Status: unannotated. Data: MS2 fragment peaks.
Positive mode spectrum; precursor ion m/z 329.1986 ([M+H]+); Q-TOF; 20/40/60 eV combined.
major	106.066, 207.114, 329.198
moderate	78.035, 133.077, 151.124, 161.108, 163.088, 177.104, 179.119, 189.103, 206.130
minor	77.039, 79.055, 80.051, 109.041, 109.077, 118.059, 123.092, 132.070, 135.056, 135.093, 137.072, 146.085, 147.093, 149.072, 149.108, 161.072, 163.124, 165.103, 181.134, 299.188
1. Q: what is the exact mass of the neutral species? 328.1899
2. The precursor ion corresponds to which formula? C18H25N4O2+
3. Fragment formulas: 207.114 C11H15N2O2+, 161.108 C10H13N2+, 106.066 C7H8N+
4. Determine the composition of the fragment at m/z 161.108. C10H13N2+
5. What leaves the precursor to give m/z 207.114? C7H10N2
6. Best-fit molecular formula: C18H24N4O2
7. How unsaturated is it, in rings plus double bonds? 9
8. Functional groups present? amide; pyridine; pyrazole
9. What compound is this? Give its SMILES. CCn1cc(C(=O)NC(C)c2cccnc2)c(C2CCOCC2)n1
